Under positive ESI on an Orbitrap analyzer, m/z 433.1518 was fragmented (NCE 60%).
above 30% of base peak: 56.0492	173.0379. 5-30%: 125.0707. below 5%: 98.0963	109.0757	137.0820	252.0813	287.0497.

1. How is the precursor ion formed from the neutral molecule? [M+H]+
2. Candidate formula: C18H23F3N4O3S
3. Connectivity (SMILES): C1CN(S(=O)(=O)c2c(C)nn(C)c2C)CCC1COc1cccc(C(F)(F)F)n1
